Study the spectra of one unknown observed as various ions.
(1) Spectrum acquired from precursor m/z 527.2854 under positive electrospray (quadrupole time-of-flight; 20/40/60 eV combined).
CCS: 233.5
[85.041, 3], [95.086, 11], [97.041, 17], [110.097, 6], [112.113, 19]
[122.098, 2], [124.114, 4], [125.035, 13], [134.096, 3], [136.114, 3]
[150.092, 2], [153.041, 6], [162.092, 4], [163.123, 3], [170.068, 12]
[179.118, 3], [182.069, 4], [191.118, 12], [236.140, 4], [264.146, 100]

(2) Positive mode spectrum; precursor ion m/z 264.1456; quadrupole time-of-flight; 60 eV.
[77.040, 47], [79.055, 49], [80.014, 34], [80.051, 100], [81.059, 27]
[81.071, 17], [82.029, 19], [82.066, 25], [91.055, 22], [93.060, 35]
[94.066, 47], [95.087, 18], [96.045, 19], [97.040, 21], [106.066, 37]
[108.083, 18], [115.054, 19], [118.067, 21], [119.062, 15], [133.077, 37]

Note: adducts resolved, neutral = 263.1391 from 527.2854 as [2M+H]+, 263.1383 from 264.1456 as [M+H]+.
formula: C12H17N5O2
fragments: from the [M+H]+ precursor, 106.066 C7H8N+; 94.066 C6H8N+; 80.051 C5H6N+; 79.055 C6H7+; 77.040 C6H5+
smiles: NC(=O)Cn1cc(C(=O)NCC2(C3CC3)CC2)nn1
